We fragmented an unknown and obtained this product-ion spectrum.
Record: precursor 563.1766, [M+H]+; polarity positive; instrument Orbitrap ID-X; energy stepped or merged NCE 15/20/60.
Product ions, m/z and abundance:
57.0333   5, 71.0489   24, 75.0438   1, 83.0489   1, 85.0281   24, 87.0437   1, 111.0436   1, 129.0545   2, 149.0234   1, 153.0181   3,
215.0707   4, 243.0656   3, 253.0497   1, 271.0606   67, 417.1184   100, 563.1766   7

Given [M+H]+, one obtains M = 563.1766 - 1.0073 = 562.1693 Da.
Considering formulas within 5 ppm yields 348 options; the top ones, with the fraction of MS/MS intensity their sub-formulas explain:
C22H33ClFN6O4PS -0.2 ppm, 100%
C28H34O8S2 -0.3 ppm, 99%
C23H27ClN8O7 +0.4 ppm, 100%
C27H30O13 +1.2 ppm, 99%
Fragment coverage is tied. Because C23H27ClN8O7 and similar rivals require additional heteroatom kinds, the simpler C27H30O13 is chosen (+1.2 ppm; RDBE 13).
Product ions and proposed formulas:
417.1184 C21H21O9+, loss of an anhydro-deoxyhexose (C6H10O4)
271.0606 C15H11O5+, loss of C12H20O8
243.0656 C14H11O4+, loss of C13H20O9
153.0181 C7H5O4+, loss of C20H26O9; flavonoid A-ring RDA ion (1,3A+)
85.0281 C4H5O2+, loss of C23H26O11
71.0489 C4H7O+, loss of C23H24O12
57.0333 C3H5O+, loss of C24H26O12
Bond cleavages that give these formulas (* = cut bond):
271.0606 *Oc1ccc(-c2coc3cc(O*)cc(O)c3c2=O)cc1
Biosynthetic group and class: Shikimates and Phenylpropanoids > Isoflavonoids > Isoflavones
Everything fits c12cc(OC3OC(C)C(O)C(O)C3O)cc(O)c1c(=O)c(-c1ccc(OC3OC(C)C(O)C(O)C3O)cc1)co2, a C27H30O13 molecule.
